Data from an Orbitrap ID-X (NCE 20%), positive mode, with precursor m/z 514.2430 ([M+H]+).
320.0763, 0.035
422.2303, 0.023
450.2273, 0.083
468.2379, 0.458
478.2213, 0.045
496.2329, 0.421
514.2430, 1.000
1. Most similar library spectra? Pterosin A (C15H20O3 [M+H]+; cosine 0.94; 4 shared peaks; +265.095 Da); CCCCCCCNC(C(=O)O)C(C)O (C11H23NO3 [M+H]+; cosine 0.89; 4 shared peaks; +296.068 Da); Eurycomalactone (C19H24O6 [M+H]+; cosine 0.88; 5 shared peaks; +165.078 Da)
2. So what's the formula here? C28H35NO8
3. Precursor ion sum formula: C28H36NO8+
4. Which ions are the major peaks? 496.2329 C28H34NO7+, 478.2213 C28H32NO6+, 468.2379 C27H34NO6+, 450.2273 C27H32NO5+, 320.0763 C15H14NO7+
5. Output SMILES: CC(C)=CCCC1(C)Oc2cc3c(c4c2C2C(O4)C(C)(O)CCC21)CN(C(CCC(=O)O)C(=O)O)C3=O
